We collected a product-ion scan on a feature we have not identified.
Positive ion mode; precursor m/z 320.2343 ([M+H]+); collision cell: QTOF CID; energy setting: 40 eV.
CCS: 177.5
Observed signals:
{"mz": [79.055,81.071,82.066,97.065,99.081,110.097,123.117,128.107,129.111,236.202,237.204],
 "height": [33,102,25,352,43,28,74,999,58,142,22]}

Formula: C18H29N3O2
Smiles: CC1=CCCC(C)C1CNC(c1nc(C)no1)C1CCOCC1
